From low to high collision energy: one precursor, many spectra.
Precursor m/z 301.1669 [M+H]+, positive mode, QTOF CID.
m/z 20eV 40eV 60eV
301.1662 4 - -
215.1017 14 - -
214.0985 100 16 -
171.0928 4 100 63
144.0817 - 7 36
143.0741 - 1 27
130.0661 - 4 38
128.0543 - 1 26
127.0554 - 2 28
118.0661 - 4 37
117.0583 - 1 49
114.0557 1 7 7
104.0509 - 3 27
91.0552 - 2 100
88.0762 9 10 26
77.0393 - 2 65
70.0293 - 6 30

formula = C16H20N4O2
smiles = c1cccc(-n2ccc(CCNC(=O)N3CCOCC3)n2)c1
name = N-[2-(1-phenyl-1H-pyrazol-3-yl)ethyl]morpholine-4-carboxamide
